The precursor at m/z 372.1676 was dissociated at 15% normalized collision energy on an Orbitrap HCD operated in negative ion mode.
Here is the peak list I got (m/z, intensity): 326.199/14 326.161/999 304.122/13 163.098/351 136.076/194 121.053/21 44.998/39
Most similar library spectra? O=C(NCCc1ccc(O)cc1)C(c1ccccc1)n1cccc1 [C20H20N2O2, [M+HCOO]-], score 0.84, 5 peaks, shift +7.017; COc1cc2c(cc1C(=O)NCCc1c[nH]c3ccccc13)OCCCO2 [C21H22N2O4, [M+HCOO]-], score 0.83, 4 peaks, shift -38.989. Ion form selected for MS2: [M+HCOO]-. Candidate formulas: C17H21N5O2 (-0.4 ppm), C9H23ClFN9O (-1.3 ppm), C12H21F4N5O (+3.6 ppm); 14 CHNOPSFCl formulas within 5 ppm. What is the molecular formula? C17H21N5O2. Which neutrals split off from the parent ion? CH2O2 (formic acid from the adduct) to 326.161. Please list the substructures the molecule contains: methoxy, urea, benzene ring, pyrrolidine, pyrimidine. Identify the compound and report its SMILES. COc1ccc(C)cc1NC(=O)Nc1cnc(N2CCCC2)nc1.
